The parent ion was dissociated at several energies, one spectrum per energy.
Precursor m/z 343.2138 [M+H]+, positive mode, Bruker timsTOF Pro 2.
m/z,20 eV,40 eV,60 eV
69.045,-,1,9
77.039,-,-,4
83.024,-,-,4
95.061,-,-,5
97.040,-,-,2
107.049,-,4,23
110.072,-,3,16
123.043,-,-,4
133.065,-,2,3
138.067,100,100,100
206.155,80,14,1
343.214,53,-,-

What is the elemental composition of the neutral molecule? C19H26N4O2
Connectivity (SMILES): Cc1cc(NC(=O)N2CCC(CCc3ccc(O)cc3)CC2)n(C)n1
Any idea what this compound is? N-(1,3-dimethyl-1H-pyrazol-5-yl)-4-[2-(4-hydroxyphenyl)ethyl]piperidine-1-carboxamide
